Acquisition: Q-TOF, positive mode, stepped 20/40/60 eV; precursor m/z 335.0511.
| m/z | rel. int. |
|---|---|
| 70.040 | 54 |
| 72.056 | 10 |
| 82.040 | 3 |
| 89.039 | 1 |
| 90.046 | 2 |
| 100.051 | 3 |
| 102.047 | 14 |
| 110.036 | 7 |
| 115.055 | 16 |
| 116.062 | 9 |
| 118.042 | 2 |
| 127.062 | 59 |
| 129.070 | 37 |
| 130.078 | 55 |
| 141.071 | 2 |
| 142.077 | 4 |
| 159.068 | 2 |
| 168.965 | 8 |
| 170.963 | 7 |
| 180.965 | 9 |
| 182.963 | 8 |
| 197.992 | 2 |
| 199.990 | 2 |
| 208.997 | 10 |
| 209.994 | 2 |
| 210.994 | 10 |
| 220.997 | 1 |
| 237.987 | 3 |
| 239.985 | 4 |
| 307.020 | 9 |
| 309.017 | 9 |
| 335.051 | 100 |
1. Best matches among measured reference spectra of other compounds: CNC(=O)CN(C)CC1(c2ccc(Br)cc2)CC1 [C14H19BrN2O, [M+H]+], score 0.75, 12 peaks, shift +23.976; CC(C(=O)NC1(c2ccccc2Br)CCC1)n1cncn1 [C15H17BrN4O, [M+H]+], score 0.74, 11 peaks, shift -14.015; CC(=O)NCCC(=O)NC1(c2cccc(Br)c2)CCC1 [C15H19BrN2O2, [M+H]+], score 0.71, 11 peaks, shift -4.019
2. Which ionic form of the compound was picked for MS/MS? [M+H]+
3. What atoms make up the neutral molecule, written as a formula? C14H15BrN4O
4. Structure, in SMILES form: O=C(Cn1cncn1)NC1(c2cccc(Br)c2)CCC1
